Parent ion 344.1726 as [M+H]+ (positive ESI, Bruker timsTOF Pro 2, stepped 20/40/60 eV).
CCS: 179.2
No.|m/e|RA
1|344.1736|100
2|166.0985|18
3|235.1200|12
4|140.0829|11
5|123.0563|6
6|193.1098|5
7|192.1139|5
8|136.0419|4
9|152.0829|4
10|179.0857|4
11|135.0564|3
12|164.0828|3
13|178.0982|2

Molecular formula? C17H21N5O3
Write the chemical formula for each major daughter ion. 235.1200 C11H15N4O2+; 166.0985 C8H12N3O+; 140.0829 C6H10N3O+
Q: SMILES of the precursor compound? COc1cc(C)nc(N2CCN(C(=O)c3cc(C4CC4)on3)CC2)n1
